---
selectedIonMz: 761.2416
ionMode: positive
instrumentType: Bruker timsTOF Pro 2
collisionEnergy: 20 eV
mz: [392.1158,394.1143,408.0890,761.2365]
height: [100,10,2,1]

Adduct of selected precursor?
[2M+Na]+
What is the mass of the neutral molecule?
369.1259
So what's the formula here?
C18H19N5O2S
RDBE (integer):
12
